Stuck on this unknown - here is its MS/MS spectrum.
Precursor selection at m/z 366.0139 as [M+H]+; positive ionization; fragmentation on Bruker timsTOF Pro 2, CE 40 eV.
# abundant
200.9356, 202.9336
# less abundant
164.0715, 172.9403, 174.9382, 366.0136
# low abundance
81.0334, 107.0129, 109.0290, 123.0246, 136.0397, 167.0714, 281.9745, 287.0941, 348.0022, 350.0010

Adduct [M+H]+ -> M = 366.0139 - 1.0073 = 365.0066 Da
The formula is C16H13BrFNO3 (+0.9 ppm, RDBE 10).
Fragment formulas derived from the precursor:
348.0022 C16H12BrFNO2+, loss of water (H2O)
287.0941 C16H14FNO3+, loss of a bromine radical (Br)
200.9356 C7H3BrFO+, loss of C9H11NO2
172.9403 C6H3BrF+, loss of C10H11NO3
123.0246 C7H4FO+, loss of C9H10BrNO2
Verdict: 2-bromo-N-(3,4-dihydro-2H-1,5-benzodioxepin-7-yl)-5-fluorobenzamide, formula C16H13BrFNO3, SMILES O=C(Nc1ccc2c(c1)OCCCO2)c1cc(F)ccc1Br.
